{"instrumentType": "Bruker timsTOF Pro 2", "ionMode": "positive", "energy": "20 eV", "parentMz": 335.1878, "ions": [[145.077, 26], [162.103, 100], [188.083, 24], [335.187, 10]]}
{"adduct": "[M+H]+", "formula": "C20H22N4O", "smiles": "Cc1cccc2nc(CNC(=O)NC3CCc4ccccc4C3)cn12"}
